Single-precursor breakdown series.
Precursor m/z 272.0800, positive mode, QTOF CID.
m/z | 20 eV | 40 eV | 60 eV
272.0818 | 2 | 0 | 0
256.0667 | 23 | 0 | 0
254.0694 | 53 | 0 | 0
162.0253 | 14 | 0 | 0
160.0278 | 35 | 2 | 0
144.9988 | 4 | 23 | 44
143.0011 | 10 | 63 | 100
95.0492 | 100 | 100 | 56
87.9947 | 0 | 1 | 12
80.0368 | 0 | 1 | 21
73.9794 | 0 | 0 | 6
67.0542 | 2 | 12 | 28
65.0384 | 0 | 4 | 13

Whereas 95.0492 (C6H7O+) is the most intense fragment under gentle conditions, 143.0011 (C5H4ClN2O+) prevails under harsh ones.
{"adduct": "[M+H]+", "fragments": "254.0694 C11H13ClN3O2+; 160.0278 C5H7ClN3O+; 143.0011 C5H4ClN2O+; 95.0492 C6H7O+; 80.0368 C4H4N2+; 67.0542 C5H7+; 65.0384 C5H5+", "formula": "C11H14ClN3O3", "smiles": "Cn1cc(Cl)c(C(=O)NC2CCCC2C(=O)O)n1"}
